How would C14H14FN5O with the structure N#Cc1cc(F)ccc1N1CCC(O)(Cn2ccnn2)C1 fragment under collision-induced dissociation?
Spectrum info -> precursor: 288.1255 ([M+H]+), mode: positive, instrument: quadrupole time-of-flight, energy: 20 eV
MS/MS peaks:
#m/z  Relative [%]  annotation
148.057  12  C9H7FN+
149.052  35  C8H6FN2+
163.067  8  C9H8FN2+
172.057  9  C11H7FN+
174.072  20  C11H9FN+
175.070  5
177.083  17  C10H10FN2+
189.083  18  C11H10FN2+
191.099  4  C11H12FN2+
201.084  100  C12H10FN2+
202.067  15  C12H9FNO+
219.094  16  C12H12FN2O+
288.127  29  C14H15FN5O+
CCS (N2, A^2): 162.3
